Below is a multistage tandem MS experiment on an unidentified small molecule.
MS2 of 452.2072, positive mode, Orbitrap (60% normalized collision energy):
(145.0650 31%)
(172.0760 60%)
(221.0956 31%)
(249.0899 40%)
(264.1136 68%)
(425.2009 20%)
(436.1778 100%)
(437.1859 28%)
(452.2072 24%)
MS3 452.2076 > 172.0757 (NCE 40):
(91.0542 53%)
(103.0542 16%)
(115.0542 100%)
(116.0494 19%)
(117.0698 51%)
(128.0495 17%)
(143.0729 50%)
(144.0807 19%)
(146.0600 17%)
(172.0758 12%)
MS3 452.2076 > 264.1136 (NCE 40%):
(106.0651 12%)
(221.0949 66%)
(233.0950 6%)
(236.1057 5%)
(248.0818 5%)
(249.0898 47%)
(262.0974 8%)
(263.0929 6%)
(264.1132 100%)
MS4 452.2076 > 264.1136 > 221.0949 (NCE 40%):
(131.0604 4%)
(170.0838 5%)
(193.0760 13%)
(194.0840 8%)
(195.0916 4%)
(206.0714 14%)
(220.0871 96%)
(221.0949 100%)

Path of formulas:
C27H26N5O2+ -(C16H16N4O)-> C11H10NO+
C27H26N5O2+ -(C11H12N2O)-> C16H14N3O+
Which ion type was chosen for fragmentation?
[M+H]+
Formula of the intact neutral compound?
C27H25N5O2
SMILES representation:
COc1ccc2c(Nc3cc(NC(=O)c4cccc(C(C)(C)C#N)c4)ccc3C)ncnc2c1
